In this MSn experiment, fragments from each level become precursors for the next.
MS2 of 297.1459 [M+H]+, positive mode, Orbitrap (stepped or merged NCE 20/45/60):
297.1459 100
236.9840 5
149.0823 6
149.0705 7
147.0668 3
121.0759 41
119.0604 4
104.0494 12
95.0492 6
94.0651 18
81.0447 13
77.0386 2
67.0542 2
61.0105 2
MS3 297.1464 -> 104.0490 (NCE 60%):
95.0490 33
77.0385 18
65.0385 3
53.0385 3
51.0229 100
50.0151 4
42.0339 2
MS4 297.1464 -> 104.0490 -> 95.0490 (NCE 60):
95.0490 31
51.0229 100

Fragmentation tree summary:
C15H17N6O+ -(C8H11N5O)-> C7H6N+
Formula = C15H16N6O
Smiles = n1cc(NC(=O)C2CCn3cncc3C2)cc2c(C)[nH]nc12
